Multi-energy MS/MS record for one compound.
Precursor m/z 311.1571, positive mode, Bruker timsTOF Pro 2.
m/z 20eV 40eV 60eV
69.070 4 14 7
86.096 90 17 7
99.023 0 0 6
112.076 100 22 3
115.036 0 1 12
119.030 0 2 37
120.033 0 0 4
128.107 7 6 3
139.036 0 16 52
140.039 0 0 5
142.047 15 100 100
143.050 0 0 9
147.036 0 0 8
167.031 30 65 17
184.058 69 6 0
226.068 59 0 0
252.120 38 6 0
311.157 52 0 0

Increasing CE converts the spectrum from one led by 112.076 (C6H10NO+) to one led by 142.047 (C7H6F2N+).
Ion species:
[M+H]+
Peak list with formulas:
252.120 C14H16F2NO+; 226.068 C11H10F2NO2+; 184.058 C9H8F2NO+; 167.031 C9H5F2O+; 142.047 C7H6F2N+; 139.036 C8H5F2+; 119.030 C8H4F+; 115.036 C6H5F2+
Chemical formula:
C16H20F2N2O2
Resolved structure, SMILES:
CC(=O)NC(CC(=O)N1CCCC1C)c1ccc(F)cc1F
